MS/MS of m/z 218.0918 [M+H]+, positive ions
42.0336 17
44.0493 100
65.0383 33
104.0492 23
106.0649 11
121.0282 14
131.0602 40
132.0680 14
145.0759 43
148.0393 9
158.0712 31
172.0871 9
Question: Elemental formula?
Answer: C11H11N3O2
Question: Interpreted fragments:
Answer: 172.0871 C10H10N3+; 158.0712 C9H8N3+; 121.0282 C7H5O2+; 104.0492 C7H6N+
Question: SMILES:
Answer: Cn1cc(Nc2cccc(C(=O)O)c2)cn1
Question: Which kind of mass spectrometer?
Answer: Orbitrap ID-X
Question: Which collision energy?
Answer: NCE 60%
